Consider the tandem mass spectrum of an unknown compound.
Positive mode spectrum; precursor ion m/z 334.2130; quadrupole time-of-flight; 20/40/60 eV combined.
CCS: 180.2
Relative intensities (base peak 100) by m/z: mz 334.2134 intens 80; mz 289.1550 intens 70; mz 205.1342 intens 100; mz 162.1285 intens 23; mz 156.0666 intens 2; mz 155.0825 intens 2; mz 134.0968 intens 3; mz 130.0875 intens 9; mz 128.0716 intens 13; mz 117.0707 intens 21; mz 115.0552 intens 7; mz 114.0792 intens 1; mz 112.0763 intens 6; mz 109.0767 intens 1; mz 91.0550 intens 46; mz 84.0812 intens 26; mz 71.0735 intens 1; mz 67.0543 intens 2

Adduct [M+H]+ -> M = 334.2130 - 1.0073 = 333.2057 Da
Accurate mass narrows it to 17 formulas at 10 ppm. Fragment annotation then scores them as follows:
C18H27N3O3 +1.4 ppm, 100%
C12H28N7O2P +4.5 ppm, 92%
C11H24FN9O2 +6.1 ppm, 92%
C14H23N9O +9.5 ppm, 93%
m/z 128.0716: C6H10NO2+ (C18H27N3O3); unassigned (C14H23N9O).
Most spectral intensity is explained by C18H27N3O3; it sits at +1.4 ppm with RDBE 7.
Working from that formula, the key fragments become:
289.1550 C16H21N2O3+, loss of dimethylamine or ethylamine (C2H7N)
205.1342 C12H17N2O+, loss of C6H11NO2
162.1285 C11H16N+, loss of C7H12N2O3
128.0716 C6H10NO2+, loss of C12H18N2O
117.0707 C9H9+, loss of C9H19N3O3
91.0550 C7H7+, loss of C11H21N3O3; benzyl/tropylium
84.0812 C5H10N+, loss of C13H18N2O3; tetrahydropyridinium (piperidine type)
Assign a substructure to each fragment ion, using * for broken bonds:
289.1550 *CC(Cc1ccccc1)NC(=O)N1CCCC(C(=O)O)C1
205.1342 *C(=O)NC(Cc1ccccc1)CN(C)C
162.1285 *C(Cc1ccccc1)CN(C)C
128.0716 *N1CCCC(C(=O)O)C1
We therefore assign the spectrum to C(c1ccccc1)C(CN(C)C)NC(=O)N1CCCC(C(=O)O)C1, a compound of formula C18H27N3O3.
